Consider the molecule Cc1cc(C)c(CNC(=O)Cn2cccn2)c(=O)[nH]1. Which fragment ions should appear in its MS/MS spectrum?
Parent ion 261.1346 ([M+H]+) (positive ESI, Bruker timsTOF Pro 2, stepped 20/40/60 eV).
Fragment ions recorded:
80.050 2 C5H6N+
91.055 2
92.050 3 C6H6N+
93.058 15 C6H7N+
106.066 3 C7H8N+
107.073 3 C7H9N+
108.081 21 C7H10N+
124.076 4 C7H10NO+
136.076 100 C8H10NO+
Ion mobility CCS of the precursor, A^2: 157.6
